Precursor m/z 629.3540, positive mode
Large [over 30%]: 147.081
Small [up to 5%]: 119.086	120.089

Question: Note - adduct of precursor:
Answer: [2M+H]+
Question: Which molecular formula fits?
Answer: C17H22N4O2
Question: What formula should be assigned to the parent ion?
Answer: C34H45N8O4+
Question: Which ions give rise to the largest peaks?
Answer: 147.081 C10H11O+, 119.086 C9H11+
Question: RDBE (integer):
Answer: 9
Question: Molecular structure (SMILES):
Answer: CC(C)c1ccc(C(=O)N2CCC(c3nnc(N)o3)CC2)cc1
Question: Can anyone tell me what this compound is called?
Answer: 5-{1-[4-(propan-2-yl)benzoyl]piperidin-4-yl}-1,3,4-oxadiazol-2-amine
Question: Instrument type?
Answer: Bruker timsTOF Pro 2
Question: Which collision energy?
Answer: 60 eV
Question: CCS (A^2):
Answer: 254.1
